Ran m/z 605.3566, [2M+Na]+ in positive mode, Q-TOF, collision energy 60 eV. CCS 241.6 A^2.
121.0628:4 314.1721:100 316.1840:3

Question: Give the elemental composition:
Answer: C17H25NO3
Question: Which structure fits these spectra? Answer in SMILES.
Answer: COc1ccccc1CC(NC(=O)C1CCOC1)C(C)C
